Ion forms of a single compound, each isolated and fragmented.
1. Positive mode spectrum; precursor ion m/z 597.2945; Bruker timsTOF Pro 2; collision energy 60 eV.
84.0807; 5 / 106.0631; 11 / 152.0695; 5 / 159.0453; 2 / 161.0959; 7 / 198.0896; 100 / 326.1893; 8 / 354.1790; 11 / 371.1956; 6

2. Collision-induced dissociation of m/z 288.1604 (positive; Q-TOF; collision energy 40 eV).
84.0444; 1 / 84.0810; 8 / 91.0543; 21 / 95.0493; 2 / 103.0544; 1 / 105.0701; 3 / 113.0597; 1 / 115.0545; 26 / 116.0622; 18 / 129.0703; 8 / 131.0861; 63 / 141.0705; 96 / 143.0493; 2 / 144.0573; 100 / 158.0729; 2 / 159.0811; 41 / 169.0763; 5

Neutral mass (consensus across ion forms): 287.1526 from 597.2945 as [2M+Na]+, 287.1531 from 288.1604 as [M+H]+
1. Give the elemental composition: C17H21NO3
2. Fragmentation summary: from the [2M+Na]+ precursor, 198.0896 C11H13NNaO+; 161.0959 C11H13O+; 152.0695 C8H10NO2+; 106.0631 C5H9NNa+; 84.0807 C5H10N+
3. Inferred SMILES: C1CC1C(C)(NC(=O)C1CC1c1ccccc1C)C(=O)O
